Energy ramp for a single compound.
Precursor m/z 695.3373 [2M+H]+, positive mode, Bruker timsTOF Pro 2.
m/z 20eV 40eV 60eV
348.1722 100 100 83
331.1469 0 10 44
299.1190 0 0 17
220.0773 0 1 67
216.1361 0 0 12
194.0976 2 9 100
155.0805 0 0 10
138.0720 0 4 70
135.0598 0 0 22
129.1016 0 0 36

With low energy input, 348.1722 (C18H23FN3O3+) is the prominent product ion; with high energy input, 194.0976 (C11H13FNO+) is.
- Exercise: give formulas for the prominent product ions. 348.1722 C18H23FN3O3+; 299.1190 C17H16FN2O2+; 220.0773 C12H11FNO2+; 194.0976 C11H13FNO+; 155.0805 C7H11N2O2+; 135.0598 C9H8F+; 129.1016 C6H13N2O+
- Suggest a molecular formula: C18H22FN3O3
- What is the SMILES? CN1C(=O)CC(C(=O)NC2CCNC(=O)CC2)C1c1ccc(F)cc1
- Identity: rac-(2R,3R)-2-(4-fluorophenyl)-1-methyl-5-oxo-N-(7-oxoazepan-4-yl)pyrrolidine-3-carboxamide
